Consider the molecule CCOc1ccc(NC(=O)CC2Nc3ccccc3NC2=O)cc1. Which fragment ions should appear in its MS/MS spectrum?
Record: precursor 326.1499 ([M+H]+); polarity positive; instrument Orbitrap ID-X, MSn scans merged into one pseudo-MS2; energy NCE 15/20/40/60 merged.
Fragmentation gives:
189.0658 20
180.1019 18
147.0551 100
138.0911 6
119.0602 73
110.0598 15
92.0494 31
65.0385 36
